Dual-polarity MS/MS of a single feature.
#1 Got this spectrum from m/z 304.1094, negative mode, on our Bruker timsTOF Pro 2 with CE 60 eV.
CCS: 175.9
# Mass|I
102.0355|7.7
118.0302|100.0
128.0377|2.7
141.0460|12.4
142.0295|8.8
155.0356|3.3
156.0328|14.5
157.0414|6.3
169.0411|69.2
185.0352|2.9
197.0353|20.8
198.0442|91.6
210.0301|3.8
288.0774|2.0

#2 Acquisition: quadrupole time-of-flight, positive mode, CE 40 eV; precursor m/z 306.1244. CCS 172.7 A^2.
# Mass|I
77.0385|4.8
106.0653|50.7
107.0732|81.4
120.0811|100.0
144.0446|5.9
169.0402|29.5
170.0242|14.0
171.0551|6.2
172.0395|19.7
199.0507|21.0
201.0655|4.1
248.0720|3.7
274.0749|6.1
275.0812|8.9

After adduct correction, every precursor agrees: 305.1167 from 304.1094 as [M-H]-, 305.1171 from 306.1244 as [M+H]+.
FORMULA	C18H15N3O2
FRAGMENTS	from the [M+H]+ precursor, 199.0507 C11H7N2O2+, 169.0402 C10H5N2O+, 120.0811 C8H10N+, 107.0732 C7H9N+, 106.0653 C7H8N+
SMILES	CN(Cc1nc2c(oc3ccccc32)c(=O)[nH]1)c1ccccc1
